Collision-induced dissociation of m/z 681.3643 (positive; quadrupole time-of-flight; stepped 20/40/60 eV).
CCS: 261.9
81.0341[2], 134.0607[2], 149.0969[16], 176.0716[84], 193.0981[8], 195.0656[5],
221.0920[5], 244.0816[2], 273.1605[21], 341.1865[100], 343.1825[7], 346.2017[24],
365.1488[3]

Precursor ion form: [2M+H]+. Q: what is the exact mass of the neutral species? 340.1787. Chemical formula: C20H24N2O3. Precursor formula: C40H49N4O6+. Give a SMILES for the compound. CC(=O)NCc1ccc(C(=O)N2CCC(C)CC2c2ccco2)cc1.
